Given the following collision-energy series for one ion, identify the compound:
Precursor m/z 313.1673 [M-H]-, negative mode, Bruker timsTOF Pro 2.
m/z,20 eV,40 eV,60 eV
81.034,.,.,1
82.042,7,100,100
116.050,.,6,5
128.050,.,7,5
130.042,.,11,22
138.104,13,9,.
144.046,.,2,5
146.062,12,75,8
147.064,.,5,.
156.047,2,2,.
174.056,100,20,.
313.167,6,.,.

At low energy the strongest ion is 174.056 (C10H8NO2-), but at high energy 82.042 (C3H4N3-) outgrows it.
So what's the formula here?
C17H22N4O2
Report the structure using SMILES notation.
CC(C)(C)n1nccc1NC(=O)NC1c2ccccc2CC1O
